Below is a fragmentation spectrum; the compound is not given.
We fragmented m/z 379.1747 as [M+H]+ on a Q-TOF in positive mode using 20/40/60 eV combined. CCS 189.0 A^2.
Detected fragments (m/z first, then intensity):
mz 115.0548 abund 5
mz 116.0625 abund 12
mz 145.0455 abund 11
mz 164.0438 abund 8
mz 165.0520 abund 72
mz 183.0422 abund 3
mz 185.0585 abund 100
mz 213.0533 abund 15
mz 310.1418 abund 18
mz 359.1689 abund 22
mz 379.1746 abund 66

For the [M+H]+ case the neutral comes to 379.1747 - 1.0073 = 378.1674 Da.
Candidate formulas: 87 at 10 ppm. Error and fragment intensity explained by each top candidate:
C14H19FN10O2 -0.6 ppm, 100%
C16H22F4N4O2 -1.2 ppm, 100%
C19H21F3N4O +1.8 ppm, 100%
C11H20F2N10O3 -3.6 ppm, 100%
C13H23F5N4O3 -4.3 ppm, 94%
Equally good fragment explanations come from C19H21F3N4O and C14H19FN10O2. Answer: C19H21F3N4O, with +1.8 ppm error and RDBE 10.
Taking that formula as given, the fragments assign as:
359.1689 C19H21F2N4O+, loss of hydrogen fluoride (FH)
310.1418 C17H19F3NO+, loss of C2H3N3
213.0533 C11H8F3O+, loss of C8H14N4
185.0585 C10H8F3+, loss of C9H14N4O
183.0422 C10H6F3+, loss of C9H16N4O
115.0548 C9H7+, loss of C10H15F3N4O
The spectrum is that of 3-[(1H-1,2,4-triazol-1-yl)methyl]-1-{1-[4-(trifluoromethyl)phenyl]cyclopropanecarbonyl}piperidine, C19H21F3N4O, SMILES C1(Cn2cncn2)CCCN(C(=O)C2(c3ccc(C(F)(F)F)cc3)CC2)C1.
